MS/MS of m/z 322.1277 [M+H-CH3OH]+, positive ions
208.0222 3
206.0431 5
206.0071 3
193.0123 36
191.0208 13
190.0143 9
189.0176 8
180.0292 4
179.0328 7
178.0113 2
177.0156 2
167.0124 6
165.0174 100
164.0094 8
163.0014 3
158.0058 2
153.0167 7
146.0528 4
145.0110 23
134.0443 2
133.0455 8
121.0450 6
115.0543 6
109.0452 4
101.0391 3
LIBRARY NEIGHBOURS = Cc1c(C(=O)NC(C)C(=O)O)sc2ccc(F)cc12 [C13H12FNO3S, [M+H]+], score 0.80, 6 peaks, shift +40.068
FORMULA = C18H24FNO3S
SMILES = COCc1c(C(=O)N(CCO)CC(C)(C)C)sc2cccc(F)c12
NAME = N-(2,2-dimethylpropyl)-4-fluoro-N-(2-hydroxyethyl)-3-(methoxymethyl)-1-benzothiophene-2-carboxamide
INSTRUMENT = Bruker timsTOF Pro 2
COLLISION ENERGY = 60 eV
CCS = 170.7
